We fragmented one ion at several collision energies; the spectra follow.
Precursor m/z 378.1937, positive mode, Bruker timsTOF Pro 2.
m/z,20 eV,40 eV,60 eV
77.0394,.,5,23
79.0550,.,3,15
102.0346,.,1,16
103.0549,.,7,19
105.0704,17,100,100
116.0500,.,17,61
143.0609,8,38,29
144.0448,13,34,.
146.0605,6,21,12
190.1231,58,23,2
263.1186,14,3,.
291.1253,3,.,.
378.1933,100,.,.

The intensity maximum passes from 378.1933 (C21H24N5O2+) at low energy to 105.0704 (C8H9+) at high energy.
{"adduct": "[M+H]+", "fragments": "263.1186 C17H15N2O+, 190.1231 C12H16NO+, 146.0605 C9H8NO+, 144.0448 C9H6NO+, 143.0609 C9H7N2+, 116.0500 C8H6N+, 105.0704 C8H9+, 103.0549 C8H7+", "formula": "C21H23N5O2", "smiles": "O=C(NCc1ccccc1CN1CCOCC1)c1ccccc1-n1ccnn1"}
